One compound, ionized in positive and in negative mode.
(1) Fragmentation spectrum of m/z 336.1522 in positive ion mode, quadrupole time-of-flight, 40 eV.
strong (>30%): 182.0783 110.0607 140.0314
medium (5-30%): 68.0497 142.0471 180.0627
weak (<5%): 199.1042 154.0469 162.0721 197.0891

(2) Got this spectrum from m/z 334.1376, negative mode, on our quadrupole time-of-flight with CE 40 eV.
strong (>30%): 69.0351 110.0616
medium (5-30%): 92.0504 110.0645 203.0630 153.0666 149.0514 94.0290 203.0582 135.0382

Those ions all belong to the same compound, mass 335.1449 from 336.1522 as [M+H]+, 335.1449 from 334.1376 as [M-H]-.
1. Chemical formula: C17H19F2N3O2
2. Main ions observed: from the [M-H]- precursor, 203.0630 C11H8FN2O-, 153.0666 C7H9N2O2-, 110.0616 C6H8NO-, 92.0504 C6H6N-, 69.0351 C4H5O-
3. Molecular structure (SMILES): Cc1noc(C)c1CC(=O)NC1CCN(c2ccc(F)cc2F)C1
